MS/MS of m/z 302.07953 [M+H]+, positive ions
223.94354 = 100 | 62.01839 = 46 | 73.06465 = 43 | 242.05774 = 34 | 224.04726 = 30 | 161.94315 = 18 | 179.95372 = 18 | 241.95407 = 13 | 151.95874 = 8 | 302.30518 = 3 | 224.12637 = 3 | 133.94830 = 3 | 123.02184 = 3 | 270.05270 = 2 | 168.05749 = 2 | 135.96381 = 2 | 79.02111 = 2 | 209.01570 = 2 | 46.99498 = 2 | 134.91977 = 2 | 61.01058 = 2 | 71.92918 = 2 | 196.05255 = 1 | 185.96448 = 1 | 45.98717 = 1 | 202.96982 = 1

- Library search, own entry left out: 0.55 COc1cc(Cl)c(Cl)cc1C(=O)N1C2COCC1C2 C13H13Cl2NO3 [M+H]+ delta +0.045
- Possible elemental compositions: C13H16ClNO5 (+1.8 ppm), C11H12FN3O6 (+4.1 ppm), C17H13F2NS (-4.7 ppm); 29 CHNOPSFCl formulas within 5 ppm
- Proposed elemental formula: C13H16ClNO5
- Instrument: Orbitrap ID-X
- Collision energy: NCE 20%
